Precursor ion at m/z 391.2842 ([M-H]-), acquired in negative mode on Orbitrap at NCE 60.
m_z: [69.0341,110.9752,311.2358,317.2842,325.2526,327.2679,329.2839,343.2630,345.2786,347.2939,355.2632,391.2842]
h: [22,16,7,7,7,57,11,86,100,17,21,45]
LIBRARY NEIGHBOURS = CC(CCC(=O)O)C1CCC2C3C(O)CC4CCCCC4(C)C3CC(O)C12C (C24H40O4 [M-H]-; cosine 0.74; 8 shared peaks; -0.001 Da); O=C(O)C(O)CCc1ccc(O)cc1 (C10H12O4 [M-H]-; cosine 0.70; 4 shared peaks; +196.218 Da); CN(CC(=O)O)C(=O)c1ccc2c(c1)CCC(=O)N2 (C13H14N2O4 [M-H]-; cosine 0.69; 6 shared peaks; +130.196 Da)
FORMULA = C24H40O4
FRAGMENTS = 345.2786 C23H37O2-, 343.2630 C23H35O2-, 327.2679 C23H35O-
CLASS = Steroids and steroid derivatives / Bile acids, alcohols and derivatives
SMILES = CC(CCC(=O)O)C1CCC2C3CCC4CC(O)CCC4(C)C3CC(O)C12C
NAME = Deoxycholic acid
REPORTED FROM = Homo sapiens
